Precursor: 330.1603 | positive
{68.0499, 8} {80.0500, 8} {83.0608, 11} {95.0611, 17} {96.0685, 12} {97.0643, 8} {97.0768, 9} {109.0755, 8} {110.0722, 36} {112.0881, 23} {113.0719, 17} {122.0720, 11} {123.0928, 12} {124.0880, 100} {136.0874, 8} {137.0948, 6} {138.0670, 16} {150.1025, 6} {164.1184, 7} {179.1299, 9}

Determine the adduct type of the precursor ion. [M+H]+. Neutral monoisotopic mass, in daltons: 329.1522. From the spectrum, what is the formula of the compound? C13H23N5O3S. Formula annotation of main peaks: 138.0670 C6H8N3O+, 124.0880 C6H10N3+, 123.0928 C7H11N2+, 113.0719 C5H9N2O+, 112.0881 C5H10N3+, 110.0722 C5H8N3+, 96.0685 C5H8N2+, 95.0611 C5H7N2+. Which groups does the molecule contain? lactam; sulfonamide; pyrazole. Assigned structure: c1(C)cc(N2CCCC(NS(=O)(=O)N(C)CC)C2=O)n(C)n1. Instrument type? Bruker timsTOF Pro 2. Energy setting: 60 eV. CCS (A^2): 174.2.
